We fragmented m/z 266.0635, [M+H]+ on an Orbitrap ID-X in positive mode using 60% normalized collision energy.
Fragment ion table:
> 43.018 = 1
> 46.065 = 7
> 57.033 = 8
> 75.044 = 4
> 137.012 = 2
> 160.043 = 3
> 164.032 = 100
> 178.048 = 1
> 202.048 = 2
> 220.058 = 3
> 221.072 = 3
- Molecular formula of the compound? C10H10F3NO4
- Which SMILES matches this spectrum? CC(O)(Cn1cc(C(F)(F)F)ccc1=O)C(=O)O
